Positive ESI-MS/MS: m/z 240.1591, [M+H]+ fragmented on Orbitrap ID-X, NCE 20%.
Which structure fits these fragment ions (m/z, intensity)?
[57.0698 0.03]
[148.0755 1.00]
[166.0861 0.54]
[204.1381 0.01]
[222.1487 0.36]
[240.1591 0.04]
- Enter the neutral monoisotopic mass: 239.1521
- The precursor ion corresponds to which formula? C13H22NO3+
- Identify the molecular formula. C13H21NO3
- How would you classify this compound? Benzyl alcohols
- Exam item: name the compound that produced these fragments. Salbutamol
- Structure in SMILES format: OCc1cc(C(O)CNC(C)(C)C)ccc1O
